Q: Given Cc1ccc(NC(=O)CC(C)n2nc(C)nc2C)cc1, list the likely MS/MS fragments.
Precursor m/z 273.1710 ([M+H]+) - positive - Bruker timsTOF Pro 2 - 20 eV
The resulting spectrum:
98.072|84 (C4H8N3+)
106.065|10 (C7H8N+)
134.061|100 (C8H8NO+)
166.098|15 (C8H12N3O+)
176.107|97 (C11H14NO+)
273.171|99 (C15H21N4O+)
Ion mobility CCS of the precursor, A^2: 170.6
